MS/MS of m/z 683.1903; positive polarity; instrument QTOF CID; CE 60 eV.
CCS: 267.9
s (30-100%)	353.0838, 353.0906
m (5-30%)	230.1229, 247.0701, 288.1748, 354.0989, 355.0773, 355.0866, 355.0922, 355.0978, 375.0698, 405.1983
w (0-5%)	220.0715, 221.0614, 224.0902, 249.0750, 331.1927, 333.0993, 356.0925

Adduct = [2M+Na]+
Formula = C15H15ClN6O
Name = 2-[1-(4-chlorophenyl)-3,5-dimethyl-1H-pyrazol-4-yl]-N-(4H-1,2,4-triazol-3-yl)acetamide
Smiles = Cc1nn(-c2ccc(Cl)cc2)c(C)c1CC(=O)Nc1nnc[nH]1
